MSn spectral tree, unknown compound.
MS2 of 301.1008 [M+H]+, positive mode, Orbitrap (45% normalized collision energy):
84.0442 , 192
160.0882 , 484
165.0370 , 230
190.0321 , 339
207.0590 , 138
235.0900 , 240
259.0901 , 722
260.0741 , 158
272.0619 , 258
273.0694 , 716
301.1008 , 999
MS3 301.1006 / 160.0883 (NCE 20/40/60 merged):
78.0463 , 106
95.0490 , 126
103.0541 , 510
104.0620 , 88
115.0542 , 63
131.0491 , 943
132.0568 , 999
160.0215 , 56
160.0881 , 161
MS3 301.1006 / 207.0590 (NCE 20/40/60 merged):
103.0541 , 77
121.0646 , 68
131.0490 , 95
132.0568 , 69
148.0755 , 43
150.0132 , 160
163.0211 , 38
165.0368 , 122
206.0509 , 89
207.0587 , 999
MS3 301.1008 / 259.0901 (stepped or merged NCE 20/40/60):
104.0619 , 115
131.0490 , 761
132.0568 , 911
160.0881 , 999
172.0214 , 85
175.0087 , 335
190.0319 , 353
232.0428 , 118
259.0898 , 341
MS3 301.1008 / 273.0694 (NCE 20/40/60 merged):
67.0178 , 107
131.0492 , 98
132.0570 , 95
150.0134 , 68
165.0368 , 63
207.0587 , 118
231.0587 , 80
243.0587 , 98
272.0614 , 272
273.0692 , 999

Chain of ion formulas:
C16H17N2O2S+, minus C2H2O gives C14H15N2OS+
C16H17N2O2S+, minus C2H4 gives C14H13N2O2S+
1. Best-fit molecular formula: C16H16N2O2S
2. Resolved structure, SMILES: CCOc1ccc(-c2c(C)sc3nc(=O)cc(C)n23)cc1
